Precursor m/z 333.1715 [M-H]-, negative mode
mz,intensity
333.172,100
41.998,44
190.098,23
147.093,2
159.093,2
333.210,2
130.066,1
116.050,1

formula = C20H22N4O
fragments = 190.098 C10H12N3O-; 41.998 CNO-
diagnostic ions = 41.998 = cyanate
smiles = O=C(NCCc1c[nH]c2ccccc12)c1ccc(NCC2CC2)nc1
instrument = Orbitrap ID-X
collision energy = merged NCE 20/45/60
